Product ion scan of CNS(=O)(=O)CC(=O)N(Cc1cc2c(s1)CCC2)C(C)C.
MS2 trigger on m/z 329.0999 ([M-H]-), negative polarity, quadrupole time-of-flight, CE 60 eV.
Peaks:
data = [(63.962, 210, "O2S-"), (64.971, 72, "HO2S-"), (78.985, 110, "CH3O2S-"), (82.067, 75, "C5H8N-"), (86.025, 61), (92.989, 691, "CH3NO2S-"), (93.997, 172, "CH4NO2S-"), (97.012, 31, "C5H5S-"), (99.030, 36), (100.077, 81, "C5H10NO-"), (108.012, 583, "C2H6NO2S-"), (108.037, 83, "C2H8N2OS-"), (123.026, 42), (123.029, 122), (136.033, 40), (139.058, 50, "C8H11S-"), (150.038, 1000, "C8H8NS-"), (164.050, 39), (166.070, 203, "C9H12NS-"), (194.100, 35, "C11H16NS-")]
Collision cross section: 180.2
